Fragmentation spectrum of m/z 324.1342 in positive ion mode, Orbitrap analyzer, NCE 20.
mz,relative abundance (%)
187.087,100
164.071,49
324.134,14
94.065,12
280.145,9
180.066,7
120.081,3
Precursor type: [M+H]+
Mass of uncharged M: 323.1270
What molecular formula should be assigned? C18H17N3O3
Identify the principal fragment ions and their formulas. 187.087 C11H11N2O+, 164.071 C9H10NO2+, 94.065 C6H8N+
Identify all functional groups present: ester, benzene ring, pyridine, pyrimidine
Best-matching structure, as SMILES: Cc1ccc(C(=O)OCCn2c(C)nc3ccccc3c2=O)cn1
What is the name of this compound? 2-(2-methyl-4-oxo-3(4H)-quinazolinyl)ethyl 6-methylnicotinate
